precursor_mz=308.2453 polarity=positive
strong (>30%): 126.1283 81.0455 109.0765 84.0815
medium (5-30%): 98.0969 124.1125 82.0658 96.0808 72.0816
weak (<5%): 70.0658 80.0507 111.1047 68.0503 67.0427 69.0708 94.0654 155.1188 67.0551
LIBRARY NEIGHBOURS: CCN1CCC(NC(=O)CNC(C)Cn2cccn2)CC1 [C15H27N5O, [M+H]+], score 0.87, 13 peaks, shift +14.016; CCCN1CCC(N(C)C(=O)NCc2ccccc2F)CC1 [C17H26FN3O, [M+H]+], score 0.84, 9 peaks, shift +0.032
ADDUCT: [M+H]+
NEUTRAL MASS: 307.2372
FORMULA: C16H29N5O
DIAGNOSTIC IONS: 84.0815 = tetrahydropyridinium (piperidine type)
SMILES: N(Cc1ccn(CC)n1)C(=O)N(C)C1CCN(CCC)CC1
INSTRUMENT: Bruker timsTOF Pro 2
COLLISION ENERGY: 60 eV
CCS: 178.9
